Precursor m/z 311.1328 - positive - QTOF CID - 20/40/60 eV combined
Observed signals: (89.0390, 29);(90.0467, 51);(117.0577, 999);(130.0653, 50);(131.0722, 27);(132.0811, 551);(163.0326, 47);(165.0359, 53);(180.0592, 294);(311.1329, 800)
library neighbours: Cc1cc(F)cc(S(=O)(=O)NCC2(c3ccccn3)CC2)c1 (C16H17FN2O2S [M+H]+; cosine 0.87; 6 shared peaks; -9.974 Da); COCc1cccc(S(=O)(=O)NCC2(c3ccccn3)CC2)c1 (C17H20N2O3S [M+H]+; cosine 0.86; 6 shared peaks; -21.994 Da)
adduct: [M+H]+
formula: C17H18N4S
fragments: 180.0592 C8H10N3S+, 165.0359 C7H7N3S+, 163.0326 C8H7N2S+, 132.0811 C9H10N+, 130.0653 C9H8N+, 117.0577 C8H7N+, 90.0467 C7H6+
smiles: CCc1cc2c(NCC3(c4ccccn4)CC3)ncnc2s1
name: 6-ethyl-N-{[1-(pyridin-2-yl)cyclopropyl]methyl}thieno[2,3-d]pyrimidin-4-amine
